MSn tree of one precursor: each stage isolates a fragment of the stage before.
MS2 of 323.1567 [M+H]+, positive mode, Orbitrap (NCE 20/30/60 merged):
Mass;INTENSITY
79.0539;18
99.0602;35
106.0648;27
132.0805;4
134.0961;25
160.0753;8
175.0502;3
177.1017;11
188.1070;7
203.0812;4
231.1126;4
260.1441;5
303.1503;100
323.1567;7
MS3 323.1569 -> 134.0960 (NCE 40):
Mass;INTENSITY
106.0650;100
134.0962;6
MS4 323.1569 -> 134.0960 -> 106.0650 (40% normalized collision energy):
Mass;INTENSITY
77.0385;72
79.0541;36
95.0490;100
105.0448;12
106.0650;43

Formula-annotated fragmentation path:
C17H21F2N2O2+ -(C8H9F2NO2)-> C9H12N+ -(C2H4)-> C7H8N+
Which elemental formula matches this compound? C17H20F2N2O2. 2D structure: NC(=O)c1cccc2c1CCCN2C(=O)C1CCC(F)(F)CC1.
